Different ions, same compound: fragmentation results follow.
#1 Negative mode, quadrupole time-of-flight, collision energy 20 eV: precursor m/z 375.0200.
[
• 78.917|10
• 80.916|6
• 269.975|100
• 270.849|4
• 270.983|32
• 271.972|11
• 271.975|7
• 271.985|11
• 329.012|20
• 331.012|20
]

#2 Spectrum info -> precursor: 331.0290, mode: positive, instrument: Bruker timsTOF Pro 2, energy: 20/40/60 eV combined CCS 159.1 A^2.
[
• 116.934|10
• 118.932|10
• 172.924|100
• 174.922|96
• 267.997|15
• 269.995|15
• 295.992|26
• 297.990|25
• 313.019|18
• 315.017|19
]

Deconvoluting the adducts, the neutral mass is 330.0218 from 375.0200 as [M+HCOO]-, 330.0217 from 331.0290 as [M+H]+.
Q: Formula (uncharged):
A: C12H15BrN2O4
Q: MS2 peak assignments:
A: from the [M+HCOO]- precursor, 329.012 C12H14BrN2O4-; 269.975 C10H9BrNO3-; 78.917 Br-
Q: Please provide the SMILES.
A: NC(=O)CC1(O)CCCN(C(=O)c2occc2Br)C1
